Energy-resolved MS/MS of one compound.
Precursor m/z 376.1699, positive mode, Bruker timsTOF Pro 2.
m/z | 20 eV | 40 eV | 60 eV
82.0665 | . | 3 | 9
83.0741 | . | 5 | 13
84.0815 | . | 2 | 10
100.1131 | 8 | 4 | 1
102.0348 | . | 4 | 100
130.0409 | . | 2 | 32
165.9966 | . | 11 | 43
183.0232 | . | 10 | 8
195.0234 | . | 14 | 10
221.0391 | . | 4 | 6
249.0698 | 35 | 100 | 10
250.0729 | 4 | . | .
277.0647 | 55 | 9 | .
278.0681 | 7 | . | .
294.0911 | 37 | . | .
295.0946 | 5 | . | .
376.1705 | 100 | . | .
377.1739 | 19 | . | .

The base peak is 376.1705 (C19H26N3O3S+) when the collision energy is low and 102.0348 (C7H4N+) when it is high.
Precursor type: [M+H]+
Peak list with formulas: 294.0911 C13H16N3O3S+; 277.0647 C13H13N2O3S+; 249.0698 C12H13N2O2S+; 165.9966 C7H4NO2S+; 102.0348 C7H4N+; 84.0815 C5H10N+; 83.0741 C5H9N+
Top-ranked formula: C19H25N3O3S
Structure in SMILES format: N#Cc1ccccc1S(=O)(=O)N1CCCC(C(=O)NC2CCCCC2)C1
